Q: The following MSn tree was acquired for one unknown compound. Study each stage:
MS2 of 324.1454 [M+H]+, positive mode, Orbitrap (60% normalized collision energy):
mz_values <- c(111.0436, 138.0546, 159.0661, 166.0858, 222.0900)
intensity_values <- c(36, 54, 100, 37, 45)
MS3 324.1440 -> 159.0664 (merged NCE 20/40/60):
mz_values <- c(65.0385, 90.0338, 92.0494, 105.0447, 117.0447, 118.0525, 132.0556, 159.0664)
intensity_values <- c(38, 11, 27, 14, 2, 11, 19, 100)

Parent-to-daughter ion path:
C17H18N5O2+ -(C9H11NO2)-> C8H7N4+
- Chemical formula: C17H17N5O2
- Which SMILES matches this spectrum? CCOc1cc(C2N=C(N)Nc3nc4ccccc4n32)ccc1O
